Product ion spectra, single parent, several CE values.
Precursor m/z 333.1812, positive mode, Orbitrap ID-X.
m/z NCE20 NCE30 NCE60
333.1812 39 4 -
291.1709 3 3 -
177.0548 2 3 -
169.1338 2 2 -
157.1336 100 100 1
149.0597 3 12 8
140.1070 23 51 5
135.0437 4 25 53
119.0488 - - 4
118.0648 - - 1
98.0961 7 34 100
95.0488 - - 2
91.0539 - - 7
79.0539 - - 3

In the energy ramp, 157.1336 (C8H17N2O+) starts as the base peak and 98.0961 (C6H12N+) ends as it.
Adduct	[M+H]+
Formula	C18H24N2O4
Smiles	CC(=O)N1CCC(CNC(=O)CCc2cccc3c2OCO3)CC1
